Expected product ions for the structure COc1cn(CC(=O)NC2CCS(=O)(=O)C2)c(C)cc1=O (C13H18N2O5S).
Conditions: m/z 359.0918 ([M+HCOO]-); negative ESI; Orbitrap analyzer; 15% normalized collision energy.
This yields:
44.9977 <0.52>,
195.0766 <1.00> (C9H11N2O3-),
313.0855 <0.70> (C13H17N2O5S-)
